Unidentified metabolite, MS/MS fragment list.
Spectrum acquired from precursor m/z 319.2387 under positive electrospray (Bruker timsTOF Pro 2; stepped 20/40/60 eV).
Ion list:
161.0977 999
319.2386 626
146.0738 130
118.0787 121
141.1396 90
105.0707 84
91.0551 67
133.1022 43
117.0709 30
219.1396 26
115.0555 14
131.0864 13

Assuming [M+H]+, subtracting the adduct gives 319.2387 - 1.0073 = 318.2314 Da for the neutral.
10 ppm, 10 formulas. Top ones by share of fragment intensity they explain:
C12H30N8S 0.0 ppm, 6%
C19H30N2O2 +2.2 ppm, 100%
C14H31ClN6 +4.9 ppm, 67%
C12H27FN8O +7.0 ppm, 21%
C14H28F2N6 -9.2 ppm, 13%
Going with C19H30N2O2 here - most fragments fit it, +2.2 ppm off, RDBE 6.
Peak-by-peak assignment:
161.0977 C11H13O+, loss of C8H18N2O
146.0738 C10H10O+, loss of C9H21N2O
141.1396 C8H17N2+, loss of C11H14O2
133.1022 C10H13+, loss of C9H18N2O2
118.0787 C9H10+, loss of C10H21N2O2
Parts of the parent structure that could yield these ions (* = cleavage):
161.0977 *C(=O)c1ccc(C(C)(C)C)cc1
141.1396 *C(C)CN1CCN(*)C(C)C1
133.1022 *c1ccc(C(C)(C)C)cc1
Verdict: 1-[4-(4-tert-butylbenzoyl)-3-methylpiperazin-1-yl]propan-2-ol, formula C19H30N2O2, SMILES CC(O)CN1CCN(C(=O)c2ccc(C(C)(C)C)cc2)C(C)C1.
